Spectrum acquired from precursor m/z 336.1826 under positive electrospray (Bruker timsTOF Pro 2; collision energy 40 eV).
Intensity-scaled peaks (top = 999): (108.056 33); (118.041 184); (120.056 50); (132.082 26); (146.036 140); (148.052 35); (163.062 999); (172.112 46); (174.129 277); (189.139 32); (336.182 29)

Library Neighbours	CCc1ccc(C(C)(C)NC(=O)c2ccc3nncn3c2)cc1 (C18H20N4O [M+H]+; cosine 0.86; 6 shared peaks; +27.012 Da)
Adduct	[M+H]+
Formula	C19H21N5O
Rdbe	12
Groups	amide, aniline nitrogen, benzene ring, pyridine, pyrrolidine
Smiles	CC(NC(=O)c1ccc2nncn2c1)c1cccc(N2CCCC2)c1
Name	N-{1-[3-(pyrrolidin-1-yl)phenyl]ethyl}-[1,2,4]triazolo[4,3-a]pyridine-6-carboxamide
